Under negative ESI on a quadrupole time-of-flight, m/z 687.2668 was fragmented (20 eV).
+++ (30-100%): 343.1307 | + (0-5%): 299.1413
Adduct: [2M-H]-
Neutral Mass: 344.1372
Formula: C18H20N2O5
Rdbe: 10
Smiles: O=C(O)c1coc(C(=O)NCC(c2ccccc2)N2CCOCC2)c1
